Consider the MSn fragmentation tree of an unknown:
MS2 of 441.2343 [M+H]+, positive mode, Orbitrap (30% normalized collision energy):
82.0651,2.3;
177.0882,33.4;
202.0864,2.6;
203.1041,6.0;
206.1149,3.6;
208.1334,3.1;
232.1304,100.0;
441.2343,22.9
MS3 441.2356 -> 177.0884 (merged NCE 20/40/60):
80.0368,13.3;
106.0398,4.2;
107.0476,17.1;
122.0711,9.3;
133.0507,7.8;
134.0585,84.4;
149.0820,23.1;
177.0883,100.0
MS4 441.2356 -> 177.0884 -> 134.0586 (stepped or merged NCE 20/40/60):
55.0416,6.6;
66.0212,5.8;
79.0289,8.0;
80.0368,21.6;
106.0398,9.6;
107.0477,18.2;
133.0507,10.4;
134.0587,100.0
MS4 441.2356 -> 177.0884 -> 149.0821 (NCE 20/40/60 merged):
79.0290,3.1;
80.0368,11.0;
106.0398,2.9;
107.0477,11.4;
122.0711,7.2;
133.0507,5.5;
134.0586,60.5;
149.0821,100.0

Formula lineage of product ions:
C21H29N8O3+ -(C14H20N2O3)-> C7H9N6+ -(CH3N2)-> C6H6N4+
C21H29N8O3+ -(C14H20N2O3)-> C7H9N6+ -(N2)-> C7H9N4+
Q: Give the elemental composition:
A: C21H28N8O3
Q: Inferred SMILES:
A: COc1ccc(CCNC(=O)CN2CCN(c3ncnc4c3nnn4C)CC2)cc1OC
